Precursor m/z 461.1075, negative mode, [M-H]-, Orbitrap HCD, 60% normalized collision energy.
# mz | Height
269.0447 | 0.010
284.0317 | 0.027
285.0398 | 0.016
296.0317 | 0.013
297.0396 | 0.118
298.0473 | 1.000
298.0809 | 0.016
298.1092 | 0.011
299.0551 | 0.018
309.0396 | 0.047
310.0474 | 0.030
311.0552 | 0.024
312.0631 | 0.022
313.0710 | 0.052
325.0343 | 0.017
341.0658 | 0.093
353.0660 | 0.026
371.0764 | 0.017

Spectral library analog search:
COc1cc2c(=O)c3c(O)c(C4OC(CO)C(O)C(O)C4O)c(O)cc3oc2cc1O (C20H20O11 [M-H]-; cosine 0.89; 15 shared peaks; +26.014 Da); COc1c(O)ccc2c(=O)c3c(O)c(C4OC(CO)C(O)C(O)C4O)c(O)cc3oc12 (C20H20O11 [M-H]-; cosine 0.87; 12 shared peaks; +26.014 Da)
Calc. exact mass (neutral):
462.1162
Possible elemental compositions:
C16H23N4O10P (-0.9 ppm), C22H22O11 (-3.1 ppm), C18H27ClN4O4S2 (-3.1 ppm), C13H19ClN10O7 (+4.6 ppm); 186 CHNOPSFCl formulas within 5 ppm
Which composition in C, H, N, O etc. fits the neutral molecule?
C22H22O11
Biosynthetic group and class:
Shikimates and Phenylpropanoids / Flavonoids / Flavones
What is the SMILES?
COc1cc(-c2cc(=O)c3c(O)c(C4OC(CO)C(O)C(O)C4O)c(O)cc3o2)ccc1O
Common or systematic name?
Isoscoparin
